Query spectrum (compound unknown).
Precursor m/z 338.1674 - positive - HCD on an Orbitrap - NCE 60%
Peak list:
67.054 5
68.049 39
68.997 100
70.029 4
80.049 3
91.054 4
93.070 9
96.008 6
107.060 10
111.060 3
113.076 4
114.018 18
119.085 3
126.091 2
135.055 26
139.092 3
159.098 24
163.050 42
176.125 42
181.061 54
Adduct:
[M+H]+
Formula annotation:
C17H21F2N3O2
Candidate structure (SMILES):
O=C(c1cnc(C2CC2)[nH]c1=O)N1C2CCC1CC(CC(F)F)C2
